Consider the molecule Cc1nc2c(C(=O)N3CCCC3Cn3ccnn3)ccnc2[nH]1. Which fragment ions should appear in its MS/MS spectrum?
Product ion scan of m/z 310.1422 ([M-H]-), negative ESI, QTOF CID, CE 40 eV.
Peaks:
+++ [above 30% of base peak]: 241.1096 145.0648 132.0573 131.0490 68.0255
++ [5-30%]: 242.1171 175.0625
+ [below 5%]: 157.0510
Collision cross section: 169.8
